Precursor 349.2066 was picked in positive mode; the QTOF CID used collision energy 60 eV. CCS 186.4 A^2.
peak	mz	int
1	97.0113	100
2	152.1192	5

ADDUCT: [M+H]+
FORMULA: C18H28N4OS
SMILES: CN(Cc1cccs1)C(=O)Nc1cc(C(C)(C)C)nn1C(C)(C)C
